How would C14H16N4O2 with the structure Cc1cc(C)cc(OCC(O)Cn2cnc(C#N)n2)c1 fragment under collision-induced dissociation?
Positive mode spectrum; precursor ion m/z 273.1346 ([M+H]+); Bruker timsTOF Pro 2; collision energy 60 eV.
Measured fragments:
mz:77.040 ab:100 <C6H5+> / mz:79.055 ab:55 <C6H7+> / mz:91.056 ab:78 <C7H7+> / mz:95.036 ab:97 <C3H3N4+> / mz:103.055 ab:64 <C8H7+> / mz:105.071 ab:87 <C8H9+> / mz:107.050 ab:45 <C7H7O+> / mz:115.055 ab:33 <C9H7+>
CCS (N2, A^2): 167.2
